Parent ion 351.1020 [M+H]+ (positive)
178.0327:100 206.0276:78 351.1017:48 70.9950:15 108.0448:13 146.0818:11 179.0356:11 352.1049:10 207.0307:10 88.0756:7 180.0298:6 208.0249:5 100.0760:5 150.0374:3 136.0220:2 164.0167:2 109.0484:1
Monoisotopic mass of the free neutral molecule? 350.0936
Deduce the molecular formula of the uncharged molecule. C16H18N2O5S
Best-matching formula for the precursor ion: C16H19N2O5S+
Peak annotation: 206.0276 C10H8NO2S+, 178.0327 C9H8NOS+, 146.0818 C6H12NO3+, 108.0448 C6H6NO+, 100.0760 C5H10NO+, 88.0756 C4H10NO+
Signature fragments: 100.0760 = methylene-morpholinium
Identify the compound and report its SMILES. Cc1ccc(-c2nc(CC(=O)OCC(=O)N3CCOCC3)cs2)o1
Instrument: Bruker timsTOF Pro 2
CE: 20/40/60 eV combined
Collision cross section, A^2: 178.7
